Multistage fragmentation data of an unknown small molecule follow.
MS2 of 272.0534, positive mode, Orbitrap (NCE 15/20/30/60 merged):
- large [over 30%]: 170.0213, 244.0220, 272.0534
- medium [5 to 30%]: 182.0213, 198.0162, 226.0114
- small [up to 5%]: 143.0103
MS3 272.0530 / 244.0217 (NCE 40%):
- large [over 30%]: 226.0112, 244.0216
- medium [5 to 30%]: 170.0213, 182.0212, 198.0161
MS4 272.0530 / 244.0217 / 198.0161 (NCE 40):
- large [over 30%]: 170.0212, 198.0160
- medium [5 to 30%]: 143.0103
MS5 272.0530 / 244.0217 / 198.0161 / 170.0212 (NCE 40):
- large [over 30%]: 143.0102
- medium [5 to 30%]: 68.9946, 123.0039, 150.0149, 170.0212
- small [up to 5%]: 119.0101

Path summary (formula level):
C12H9F3NO3+, minus C2H4 gives C10H5F3NO3+, minus CH2O2 gives C9H3F3NO+, minus CO gives C8H3F3N+
Adduct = [M+H]+
Formula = C12H8F3NO3
Smiles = CCOC(=O)c1c[nH]c2c(F)c(F)c(F)cc2c1=O
